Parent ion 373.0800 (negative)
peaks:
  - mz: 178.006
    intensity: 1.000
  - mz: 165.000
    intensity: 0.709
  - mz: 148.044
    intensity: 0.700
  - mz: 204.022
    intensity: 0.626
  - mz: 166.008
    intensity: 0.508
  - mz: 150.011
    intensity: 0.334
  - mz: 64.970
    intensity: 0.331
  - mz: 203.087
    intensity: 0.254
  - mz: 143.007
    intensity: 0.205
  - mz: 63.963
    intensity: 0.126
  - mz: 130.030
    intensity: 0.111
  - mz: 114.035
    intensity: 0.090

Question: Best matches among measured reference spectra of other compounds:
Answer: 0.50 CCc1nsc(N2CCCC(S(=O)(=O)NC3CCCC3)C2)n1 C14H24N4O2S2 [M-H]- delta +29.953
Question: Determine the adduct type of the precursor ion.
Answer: [M-H]-
Question: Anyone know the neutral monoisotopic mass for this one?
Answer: 374.0867
Question: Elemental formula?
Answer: C16H20ClFN2O3S
Question: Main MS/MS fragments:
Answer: 204.022 C11H7ClNO-, 178.006 C9H5ClNO-, 150.011 C8H5ClN-, 148.044 C5H10NO2S-, 143.007 C7H5ClF-, 130.030 C8H4NO-, 64.970 HO2S-, 63.963 O2S-
Question: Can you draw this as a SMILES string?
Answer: c1cc(F)c(CC(=O)N2CC(S(=O)(=O)NC3CCCC3)C2)c(Cl)c1
Question: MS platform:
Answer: Bruker timsTOF Pro 2
Question: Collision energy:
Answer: 60 eV
Question: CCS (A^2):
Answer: 189.4
